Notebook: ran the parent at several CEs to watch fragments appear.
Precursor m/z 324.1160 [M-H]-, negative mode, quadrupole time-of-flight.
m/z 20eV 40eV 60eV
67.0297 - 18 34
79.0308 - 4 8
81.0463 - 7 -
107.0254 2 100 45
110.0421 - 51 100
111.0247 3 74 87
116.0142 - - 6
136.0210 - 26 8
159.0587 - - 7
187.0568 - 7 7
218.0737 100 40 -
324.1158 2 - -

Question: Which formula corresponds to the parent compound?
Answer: C18H16FN3O2
Question: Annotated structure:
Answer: O=C(Cn1ccnc1)NCc1ccccc1Oc1ccccc1F
